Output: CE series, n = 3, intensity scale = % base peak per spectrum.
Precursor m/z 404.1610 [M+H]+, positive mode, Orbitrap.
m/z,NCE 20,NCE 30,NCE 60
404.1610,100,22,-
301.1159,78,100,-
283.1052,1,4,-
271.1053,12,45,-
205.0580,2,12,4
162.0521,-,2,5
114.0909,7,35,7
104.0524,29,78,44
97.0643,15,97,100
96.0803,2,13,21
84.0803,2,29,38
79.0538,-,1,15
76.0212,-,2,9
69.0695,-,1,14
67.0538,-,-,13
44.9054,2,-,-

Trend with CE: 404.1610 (C18H25F3N3O2S+) dominant early, 97.0643 (C6H9O+) dominant late.
Fragments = 301.1159 C14H16F3N2O2+, 271.1053 C13H14F3N2O+, 205.0580 C8H8F3N2O+, 114.0909 C6H12NO+, 104.0524 C4H10NS+, 97.0643 C6H9O+, 96.0803 C6H10N+, 84.0803 C5H10N+
Formula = C18H24F3N3O2S
Smiles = O=C(NCC1(N2CCSCC2)CCOCC1)Nc1cccc(C(F)(F)F)c1
